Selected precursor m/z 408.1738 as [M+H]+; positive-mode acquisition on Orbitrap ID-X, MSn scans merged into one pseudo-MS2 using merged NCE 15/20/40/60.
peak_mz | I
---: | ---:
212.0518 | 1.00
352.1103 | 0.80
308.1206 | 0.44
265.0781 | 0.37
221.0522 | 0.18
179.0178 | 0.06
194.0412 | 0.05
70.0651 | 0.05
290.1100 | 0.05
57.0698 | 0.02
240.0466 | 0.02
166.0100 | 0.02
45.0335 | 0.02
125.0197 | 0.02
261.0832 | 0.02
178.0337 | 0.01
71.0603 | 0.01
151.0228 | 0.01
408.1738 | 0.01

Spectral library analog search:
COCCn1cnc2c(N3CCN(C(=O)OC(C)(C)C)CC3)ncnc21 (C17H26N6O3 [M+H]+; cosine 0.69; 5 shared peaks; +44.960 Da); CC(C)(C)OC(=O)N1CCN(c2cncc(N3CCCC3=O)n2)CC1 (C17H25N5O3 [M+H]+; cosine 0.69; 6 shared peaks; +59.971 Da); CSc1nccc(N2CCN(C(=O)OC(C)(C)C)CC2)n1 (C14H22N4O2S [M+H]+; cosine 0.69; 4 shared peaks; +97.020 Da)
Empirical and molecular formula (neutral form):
C20H23F2N3O4
From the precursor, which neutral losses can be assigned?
C4H8 (butene) to 352.1103, C5H8O2 (a Boc group, as isobutene + CO2) to 308.1206
Characteristic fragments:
57.0698 = butyl cation
Write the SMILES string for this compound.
COc1cc(C(=O)N2CCN(C(=O)OC(C)(C)C)CC2)nc2c(F)cc(F)cc12
Q: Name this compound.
tert-butyl 4-(6,8-difluoro-4-methoxyquinoline-2-carbonyl)piperazine-1-carboxylate
